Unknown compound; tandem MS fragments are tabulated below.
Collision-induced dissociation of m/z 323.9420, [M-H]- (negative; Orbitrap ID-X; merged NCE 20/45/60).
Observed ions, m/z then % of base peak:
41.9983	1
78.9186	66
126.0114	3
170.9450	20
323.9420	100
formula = C13H9BrClNO2
groups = amide, phenol, benzene ring, aryl chloride, aryl bromide
name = 5-Bromo-4'-chlorosalicylanilide
smiles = c1(C(=O)Nc2ccc(Cl)cc2)cc(Br)ccc1O
